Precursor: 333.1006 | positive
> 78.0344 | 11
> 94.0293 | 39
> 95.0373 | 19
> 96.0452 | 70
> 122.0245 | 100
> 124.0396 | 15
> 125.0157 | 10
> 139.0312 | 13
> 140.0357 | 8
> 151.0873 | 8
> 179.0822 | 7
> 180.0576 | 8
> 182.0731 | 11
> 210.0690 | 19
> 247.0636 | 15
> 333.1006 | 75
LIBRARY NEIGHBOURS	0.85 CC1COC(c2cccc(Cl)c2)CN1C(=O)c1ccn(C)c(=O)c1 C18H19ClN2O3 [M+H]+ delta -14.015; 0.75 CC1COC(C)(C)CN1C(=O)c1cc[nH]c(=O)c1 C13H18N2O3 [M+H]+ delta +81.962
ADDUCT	[M+H]+
FORMULA	C17H17ClN2O3
FRAGMENTS	247.0636 C13H12ClN2O+, 210.0690 C11H13ClNO+, 182.0731 C10H13ClN+, 139.0312 C8H8Cl+, 124.0396 C6H6NO2+, 122.0245 C6H4NO2+, 96.0452 C5H6NO+, 94.0293 C5H4NO+
SMILES	c1c(C(=O)N2CC(c3ccccc3Cl)OCC2C)cc[nH]c1=O
INSTRUMENT	Bruker timsTOF Pro 2
COLLISION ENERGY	40 eV
CCS	169.8
